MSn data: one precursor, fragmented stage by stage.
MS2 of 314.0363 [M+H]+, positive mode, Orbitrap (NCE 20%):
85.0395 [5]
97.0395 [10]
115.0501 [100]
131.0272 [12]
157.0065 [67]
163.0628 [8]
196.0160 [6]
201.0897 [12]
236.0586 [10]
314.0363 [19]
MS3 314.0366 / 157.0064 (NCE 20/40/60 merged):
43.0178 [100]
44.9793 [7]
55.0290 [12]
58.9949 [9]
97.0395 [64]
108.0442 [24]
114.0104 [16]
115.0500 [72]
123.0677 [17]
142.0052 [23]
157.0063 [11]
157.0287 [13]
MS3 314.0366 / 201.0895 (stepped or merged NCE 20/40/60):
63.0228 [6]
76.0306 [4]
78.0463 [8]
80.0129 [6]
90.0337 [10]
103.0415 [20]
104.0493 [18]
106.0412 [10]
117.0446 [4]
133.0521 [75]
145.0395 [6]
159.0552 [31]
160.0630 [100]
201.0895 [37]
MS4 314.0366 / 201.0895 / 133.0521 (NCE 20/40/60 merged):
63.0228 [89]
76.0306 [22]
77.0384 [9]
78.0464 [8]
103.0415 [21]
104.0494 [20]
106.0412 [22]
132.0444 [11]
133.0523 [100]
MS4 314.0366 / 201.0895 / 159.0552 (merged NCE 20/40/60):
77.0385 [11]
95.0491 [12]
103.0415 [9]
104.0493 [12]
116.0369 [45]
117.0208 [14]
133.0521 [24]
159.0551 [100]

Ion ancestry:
C12H13ClN3O3S+, minus C7H8ClNO gives C5H5N2O2S+
Formula: C12H12ClN3O3S
Give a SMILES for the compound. COc1ccc(NC(=O)CSc2nnc(C)o2)cc1Cl
